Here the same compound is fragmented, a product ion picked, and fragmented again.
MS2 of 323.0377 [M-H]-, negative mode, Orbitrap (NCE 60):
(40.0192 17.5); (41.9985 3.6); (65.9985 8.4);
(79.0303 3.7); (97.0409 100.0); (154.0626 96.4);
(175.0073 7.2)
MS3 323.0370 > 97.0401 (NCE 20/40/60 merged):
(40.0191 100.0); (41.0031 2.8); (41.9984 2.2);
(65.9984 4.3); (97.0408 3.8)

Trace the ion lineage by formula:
C13H12ClN4O2S- -(C9H7ClN2OS)-> C4H5N2O-
Formula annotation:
C13H13ClN4O2S
Proposed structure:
c1(=O)n(C)c(NC(=S)Nc2ccc(Cl)cc2)cc(=O)n1C
